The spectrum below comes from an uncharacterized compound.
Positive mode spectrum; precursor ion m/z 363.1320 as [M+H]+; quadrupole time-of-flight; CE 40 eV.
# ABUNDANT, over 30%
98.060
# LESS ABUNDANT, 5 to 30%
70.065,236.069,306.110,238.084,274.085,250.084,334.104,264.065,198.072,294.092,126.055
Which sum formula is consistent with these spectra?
C19H17F3N2O2
Notes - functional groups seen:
amide, lactam, benzene ring, trifluoromethyl
Deduced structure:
O=C1CCC(C(=O)Nc2ccc(-c3ccccc3)c(C(F)(F)F)c2)CN1
